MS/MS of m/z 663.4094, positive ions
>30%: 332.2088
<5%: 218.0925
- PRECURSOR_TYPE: [2M+H]+
- Enter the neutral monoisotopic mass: 331.2008
- What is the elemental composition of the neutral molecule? C17H25N5O2
- For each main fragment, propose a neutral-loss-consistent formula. 332.2088 C17H26N5O2+
- Structure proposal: Cc1cc(C)c2c(OCC(=O)N(C)C3CCNCC3)nn(C)c2n1
- Instrument: Bruker timsTOF Pro 2
- Which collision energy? 20 eV
- Collision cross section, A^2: 256.2
